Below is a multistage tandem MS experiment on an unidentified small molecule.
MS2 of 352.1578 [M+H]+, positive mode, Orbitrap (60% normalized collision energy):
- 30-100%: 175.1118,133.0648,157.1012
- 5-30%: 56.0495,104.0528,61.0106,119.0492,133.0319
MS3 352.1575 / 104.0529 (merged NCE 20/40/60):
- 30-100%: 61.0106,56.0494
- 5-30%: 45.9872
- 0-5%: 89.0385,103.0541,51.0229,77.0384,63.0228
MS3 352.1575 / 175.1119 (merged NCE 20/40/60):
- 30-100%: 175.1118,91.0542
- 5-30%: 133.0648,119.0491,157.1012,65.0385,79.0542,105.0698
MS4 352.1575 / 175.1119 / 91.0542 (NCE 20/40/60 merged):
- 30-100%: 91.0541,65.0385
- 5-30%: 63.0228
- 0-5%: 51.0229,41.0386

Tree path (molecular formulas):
C18H26NO4S+, minus C14H16O4 gives C4H10NS+
C18H26NO4S+, minus C6H11NO3S gives C12H15O+, minus C5H8O gives C7H7+
- What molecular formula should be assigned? C18H25NO4S
- Report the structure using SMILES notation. CSCCC(NC(=O)Cc1ccc2c(c1)CCC(C)(C)O2)C(=O)O
